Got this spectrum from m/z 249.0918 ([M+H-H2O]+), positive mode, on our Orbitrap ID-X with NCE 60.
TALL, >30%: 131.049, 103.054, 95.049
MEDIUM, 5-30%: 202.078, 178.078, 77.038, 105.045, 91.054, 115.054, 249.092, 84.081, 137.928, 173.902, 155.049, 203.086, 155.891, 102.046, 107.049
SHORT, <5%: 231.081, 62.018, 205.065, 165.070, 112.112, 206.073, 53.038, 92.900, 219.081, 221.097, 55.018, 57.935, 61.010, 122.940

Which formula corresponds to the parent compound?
C17H14O3
What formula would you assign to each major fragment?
202.078 C16H10+, 131.049 C9H7O+, 103.054 C8H7+, 95.049 C6H7O+, 77.038 C6H5+
Give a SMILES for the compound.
O=C(C=Cc1ccccc1O)C=Cc1ccccc1O
Record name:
2-HBA
